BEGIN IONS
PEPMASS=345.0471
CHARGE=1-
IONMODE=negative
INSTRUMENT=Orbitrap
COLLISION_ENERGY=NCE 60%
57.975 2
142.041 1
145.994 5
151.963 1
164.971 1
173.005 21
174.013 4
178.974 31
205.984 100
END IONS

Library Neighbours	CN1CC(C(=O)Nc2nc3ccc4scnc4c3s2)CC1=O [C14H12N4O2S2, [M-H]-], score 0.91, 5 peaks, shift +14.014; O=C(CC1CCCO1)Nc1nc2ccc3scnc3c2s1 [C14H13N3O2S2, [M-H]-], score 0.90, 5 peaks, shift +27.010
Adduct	[M-H]-
Formula	C15H14N4O2S2
Groups	urea, benzene ring, thiazole
Smiles	C=CC1OCCC1NC(=O)Nc1nc2ccc3scnc3c2s1
